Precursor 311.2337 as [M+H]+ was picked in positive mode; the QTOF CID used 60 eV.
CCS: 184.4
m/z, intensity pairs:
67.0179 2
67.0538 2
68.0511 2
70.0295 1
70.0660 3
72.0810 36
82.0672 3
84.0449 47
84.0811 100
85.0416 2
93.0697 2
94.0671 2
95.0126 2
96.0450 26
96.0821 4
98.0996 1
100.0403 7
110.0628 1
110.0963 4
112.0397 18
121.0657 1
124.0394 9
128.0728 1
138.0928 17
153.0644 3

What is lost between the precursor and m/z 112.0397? C12H25NO. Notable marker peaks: 84.0811 = tetrahydropyridinium (piperidine type), 70.0660 = pyrrolinium (proline/pyrrolidine immonium). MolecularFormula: C17H30N2O3. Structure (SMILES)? CC(C)COC1CCN(C(=O)C2CC(=O)N(C(C)C)C2)CC1.
